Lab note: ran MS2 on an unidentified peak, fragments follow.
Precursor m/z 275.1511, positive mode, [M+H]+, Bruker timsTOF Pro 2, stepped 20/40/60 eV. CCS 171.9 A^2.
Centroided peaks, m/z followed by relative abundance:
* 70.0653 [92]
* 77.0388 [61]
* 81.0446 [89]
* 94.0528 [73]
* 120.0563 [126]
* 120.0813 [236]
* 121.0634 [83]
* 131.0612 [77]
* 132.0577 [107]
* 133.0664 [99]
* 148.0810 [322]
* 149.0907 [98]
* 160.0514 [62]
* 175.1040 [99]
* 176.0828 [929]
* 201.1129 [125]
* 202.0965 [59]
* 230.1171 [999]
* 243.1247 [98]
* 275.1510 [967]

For [M+H]+ the neutral molecule weighs 275.1511 - 1.0073 = 274.1438.
With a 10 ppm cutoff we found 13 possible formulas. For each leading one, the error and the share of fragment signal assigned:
C11H19FN4O3 -1.1 ppm, 51%
C14H18N4O2 +3.1 ppm, 82%
C9H19ClN8 +6.2 ppm, 74%
C9H18F4N4O +7.8 ppm, 44%
Note: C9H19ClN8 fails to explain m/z 201.1129, but C14H18N4O2 accounts for it as C11H13N4+.
Chosen: C14H18N4O2. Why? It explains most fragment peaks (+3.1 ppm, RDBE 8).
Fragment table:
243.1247 C13H15N4O+, loss of methanol (CH4O)
201.1129 C11H13N4+, loss of C3H6O2
176.0828 C9H10N3O+, loss of C5H9NO
132.0577 C7H6N3+, loss of C7H13NO2
120.0563 C6H6N3+, loss of C8H13NO2
81.0446 C4H5N2+, loss of C10H14N2O2
70.0653 C4H8N+, loss of C10H11N3O2; pyrrolinium (proline/pyrrolidine immonium)
The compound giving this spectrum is N-(1-methoxybut-3-yn-2-yl)-6-(pyrrolidin-1-yl)pyridazine-3-carboxamide, C14H18N4O2, SMILES COCC(C#C)NC(=O)c1ccc(N2CCCC2)nn1.
